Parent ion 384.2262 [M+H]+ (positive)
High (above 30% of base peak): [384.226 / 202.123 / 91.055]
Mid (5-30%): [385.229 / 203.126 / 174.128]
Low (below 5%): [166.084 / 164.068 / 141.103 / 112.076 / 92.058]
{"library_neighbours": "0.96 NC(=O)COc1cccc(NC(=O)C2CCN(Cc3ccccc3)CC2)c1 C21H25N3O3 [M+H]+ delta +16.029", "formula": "C20H28F3N3O", "fragments": "202.123 C13H16NO+, 174.128 C12H16N+, 166.084 C7H11F3N+, 91.055 C7H7+", "rdbe": "7", "groups": "amide; tertiary amine; benzene ring; piperidine; pyrrolidine; trifluoromethyl", "smiles": "O=C(NCC1CCN(CC(F)(F)F)C1)C1CCN(Cc2ccccc2)CC1", "instrument": "Bruker timsTOF Pro 2", "collision_energy": "stepped 20/40/60 eV", "ccs": "190.2"}
